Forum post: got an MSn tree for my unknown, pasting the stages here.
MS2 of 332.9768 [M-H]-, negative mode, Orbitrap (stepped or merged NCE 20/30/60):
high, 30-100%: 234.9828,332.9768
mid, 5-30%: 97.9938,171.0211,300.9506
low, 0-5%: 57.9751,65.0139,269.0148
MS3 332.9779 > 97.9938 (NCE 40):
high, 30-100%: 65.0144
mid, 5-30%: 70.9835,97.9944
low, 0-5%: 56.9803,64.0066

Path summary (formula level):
C11H10ClN2O4S2- -(C8H8ClO4S)-> C3H2N2S-
Identify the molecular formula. C11H11ClN2O4S2. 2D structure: COc1cc(S(=O)(=O)Nc2nccs2)c(OC)cc1Cl. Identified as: 4-chloro-2,5-dimethoxy-N-(1,3-thiazol-2-yl)benzenesulfonamide.
